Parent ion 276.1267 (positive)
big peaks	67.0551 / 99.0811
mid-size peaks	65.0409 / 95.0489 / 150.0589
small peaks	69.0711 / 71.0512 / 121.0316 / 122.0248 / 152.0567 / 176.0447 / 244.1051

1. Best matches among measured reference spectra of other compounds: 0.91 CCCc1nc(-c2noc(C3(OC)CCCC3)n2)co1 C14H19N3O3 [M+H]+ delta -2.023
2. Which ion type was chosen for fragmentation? [M+H]+
3. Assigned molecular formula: C12H21NO4S
4. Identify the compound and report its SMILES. COCC1(C(=O)N2CCCS(=O)(=O)CC2)CCC1
5. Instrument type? Bruker timsTOF Pro 2
6. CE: 40 eV
7. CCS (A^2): 157.1
